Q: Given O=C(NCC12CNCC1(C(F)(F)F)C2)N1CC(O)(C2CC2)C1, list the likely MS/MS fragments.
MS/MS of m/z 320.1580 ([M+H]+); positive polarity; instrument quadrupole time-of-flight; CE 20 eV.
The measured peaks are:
- 96.0814 : 19%
- 114.0923 : 67%
- 139.0877 : 2%
- 140.0716 : 3%
- 157.0981 : 2%
- 164.0693 : 8%
- 207.0750 : 40%
- 302.1485 : 5%
- 320.1588 : 100%
Ion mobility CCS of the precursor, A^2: 170.2
